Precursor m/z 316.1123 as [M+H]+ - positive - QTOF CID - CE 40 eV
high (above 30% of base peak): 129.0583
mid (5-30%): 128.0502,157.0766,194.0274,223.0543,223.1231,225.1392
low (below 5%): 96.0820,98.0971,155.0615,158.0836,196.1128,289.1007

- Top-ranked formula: C16H17N3O2S
- Report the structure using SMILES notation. CN(C1(C#N)CCCC1)S(=O)(=O)c1cccc2ncccc12
- Identity: N-(1-cyanocyclopentyl)-N-methylquinoline-5-sulfonamide
